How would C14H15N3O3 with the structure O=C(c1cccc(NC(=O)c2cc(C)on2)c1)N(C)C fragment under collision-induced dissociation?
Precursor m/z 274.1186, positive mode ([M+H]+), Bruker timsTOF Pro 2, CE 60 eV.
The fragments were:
>30%: m/z 90.034
5-30%: m/z 72.045 92.050 110.024 118.029 130.053 146.025
<5%: m/z 74.016 77.038 91.056 93.035 103.018 104.050 106.066 120.043 136.040 141.046 146.034
CCS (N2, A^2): 166.6
